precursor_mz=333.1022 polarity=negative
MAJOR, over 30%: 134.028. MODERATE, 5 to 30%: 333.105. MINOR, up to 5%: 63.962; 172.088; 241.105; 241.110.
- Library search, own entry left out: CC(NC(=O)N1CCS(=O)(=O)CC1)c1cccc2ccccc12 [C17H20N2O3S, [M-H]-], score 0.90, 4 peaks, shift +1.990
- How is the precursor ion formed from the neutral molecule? [M-H]-
- Calc. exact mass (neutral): 334.1100
- Neutral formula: C15H18N4O3S
- What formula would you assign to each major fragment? 241.110 C13H13N4O-; 172.088 C10H10N3-; 134.028 C4H8NO2S-
- Functional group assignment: sulfone, urea, benzene ring, pyrazole
- Suggested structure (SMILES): n1cc(NC(=O)N2CCS(=O)(=O)CC2)c(C)n1-c1ccccc1
- Instrument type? Bruker timsTOF Pro 2
- Which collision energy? 20 eV
- Collision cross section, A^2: 203.7
